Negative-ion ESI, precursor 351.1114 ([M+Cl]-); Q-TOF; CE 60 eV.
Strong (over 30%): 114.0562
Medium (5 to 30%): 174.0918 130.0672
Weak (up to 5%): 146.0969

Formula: C17H20N2O4
Groups: carboxylic acid, amide, lactam, benzene ring, pyrrolidine
Smiles: Cc1ccc(N2CCC(C(=O)N3CCC(C(=O)O)C3)C2=O)cc1
